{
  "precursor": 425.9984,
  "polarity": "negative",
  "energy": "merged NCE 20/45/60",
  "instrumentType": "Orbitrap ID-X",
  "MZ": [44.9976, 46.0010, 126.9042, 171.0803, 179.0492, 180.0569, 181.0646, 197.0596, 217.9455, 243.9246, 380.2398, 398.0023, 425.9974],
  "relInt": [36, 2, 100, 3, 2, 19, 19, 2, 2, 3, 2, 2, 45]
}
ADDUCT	[M-H]-
FORMULA	C20H14INO2
DIAGNOSTIC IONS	126.9042 = iodide
GROUPS	lactam, alcohol, benzene ring
SMILES	O=C1c2ccccc2C(O)(c2ccccc2)N1c1ccc(I)cc1
